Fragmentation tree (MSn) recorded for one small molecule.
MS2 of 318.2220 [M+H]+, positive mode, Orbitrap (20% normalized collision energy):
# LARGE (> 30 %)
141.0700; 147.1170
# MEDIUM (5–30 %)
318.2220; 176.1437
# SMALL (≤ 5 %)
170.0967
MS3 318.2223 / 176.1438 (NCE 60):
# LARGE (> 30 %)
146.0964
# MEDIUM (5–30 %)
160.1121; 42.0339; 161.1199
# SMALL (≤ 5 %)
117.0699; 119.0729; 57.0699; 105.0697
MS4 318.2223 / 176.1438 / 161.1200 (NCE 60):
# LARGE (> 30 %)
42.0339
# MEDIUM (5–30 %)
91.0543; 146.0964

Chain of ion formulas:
C23H28N+, minus C11H10 gives C12H18N+, minus CH3 gives C11H15N+
1. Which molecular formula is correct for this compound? C23H27N
2. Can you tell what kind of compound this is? Benzenoids > Naphthalenes
3. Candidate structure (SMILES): CN(Cc1ccc(C(C)(C)C)cc1)Cc1cccc2ccccc12
4. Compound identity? butenafine
